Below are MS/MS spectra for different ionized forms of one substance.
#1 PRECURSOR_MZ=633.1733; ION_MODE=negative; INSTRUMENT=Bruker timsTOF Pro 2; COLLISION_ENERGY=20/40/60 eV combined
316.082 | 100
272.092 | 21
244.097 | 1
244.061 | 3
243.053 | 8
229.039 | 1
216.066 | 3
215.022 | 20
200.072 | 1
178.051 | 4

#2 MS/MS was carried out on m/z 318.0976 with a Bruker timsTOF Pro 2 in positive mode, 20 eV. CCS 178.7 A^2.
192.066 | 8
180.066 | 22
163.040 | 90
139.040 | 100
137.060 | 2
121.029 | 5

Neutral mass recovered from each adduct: 317.0903 from 633.1733 as [2M-H]-, 317.0903 from 318.0976 as [M+H]+.
Question: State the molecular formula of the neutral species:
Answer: C16H15NO6
Question: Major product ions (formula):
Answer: from the [M+H]+ precursor, 192.066 C10H10NO3+, 180.066 C9H10NO3+, 163.040 C9H7O3+, 139.040 C7H7O3+, 121.029 C7H5O2+
Question: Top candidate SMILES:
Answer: Cc1oc(CNC(=O)c2ccc3c(c2)OCCO3)cc1C(=O)O
